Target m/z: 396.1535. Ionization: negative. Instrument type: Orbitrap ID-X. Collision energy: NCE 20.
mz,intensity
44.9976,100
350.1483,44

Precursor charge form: [M+HCOO]-. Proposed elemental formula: C18H20F3N3O. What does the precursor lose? CH2O2 (formic acid from the adduct) to 350.1483. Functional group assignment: amide, benzene ring, pyrazole, trifluoromethyl. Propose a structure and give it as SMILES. O=C(Cn1nc(C(F)(F)F)c2c1CCCC2)NCCc1ccccc1.
